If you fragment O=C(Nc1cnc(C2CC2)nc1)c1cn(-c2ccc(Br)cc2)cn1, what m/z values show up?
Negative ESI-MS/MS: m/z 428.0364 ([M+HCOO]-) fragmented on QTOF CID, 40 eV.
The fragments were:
DOMINANT, >30%: 382.030 [C17H13BrN5O-]; 220.972 [C9H6BrN2-]
INTERMEDIATE, 5-30%: 228.090 [C11H10N5O-]; 220.986; 211.062 [C11H7N4O-]; 169.961
MINOR, <5%: 183.066; 218.954
Ion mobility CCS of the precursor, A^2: 198.7
